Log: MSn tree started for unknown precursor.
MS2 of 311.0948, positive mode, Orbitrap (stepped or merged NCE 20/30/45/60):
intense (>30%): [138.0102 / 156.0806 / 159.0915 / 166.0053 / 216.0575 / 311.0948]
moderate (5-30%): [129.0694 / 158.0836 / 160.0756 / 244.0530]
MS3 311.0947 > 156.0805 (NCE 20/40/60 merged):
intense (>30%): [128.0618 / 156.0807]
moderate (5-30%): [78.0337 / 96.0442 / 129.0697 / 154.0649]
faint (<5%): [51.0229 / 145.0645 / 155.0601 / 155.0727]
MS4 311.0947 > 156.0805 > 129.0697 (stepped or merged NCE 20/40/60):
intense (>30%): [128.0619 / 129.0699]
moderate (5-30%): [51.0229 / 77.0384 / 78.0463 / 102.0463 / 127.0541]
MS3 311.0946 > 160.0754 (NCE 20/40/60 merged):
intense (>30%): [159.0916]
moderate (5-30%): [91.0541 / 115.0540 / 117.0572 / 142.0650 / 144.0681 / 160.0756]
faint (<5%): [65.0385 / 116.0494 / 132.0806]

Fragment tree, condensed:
C18H16ClN2O+ -(C7H6ClNO)-> C11H10N+ -(CHN)-> C10H9+
1. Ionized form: [M+H]+
2. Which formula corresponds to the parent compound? C18H15ClN2O
3. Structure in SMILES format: O=C(Nc1ccccc1Cl)C(c1ccccc1)n1cccc1
